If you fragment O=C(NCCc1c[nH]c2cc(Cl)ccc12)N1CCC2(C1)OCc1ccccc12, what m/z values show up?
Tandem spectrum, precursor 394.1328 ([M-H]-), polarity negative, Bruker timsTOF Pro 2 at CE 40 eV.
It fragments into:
m/z | intensity
---: | ---:
117.071 | 0.09
144.081 | 0.24
146.097 | 0.04
150.011 | 0.09
156.082 | 0.13
163.019 | 0.04
164.027 | 0.33
174.092 | 0.28
176.027 | 0.02
193.054 | 0.06
219.033 | 0.37
394.133 | 1.00
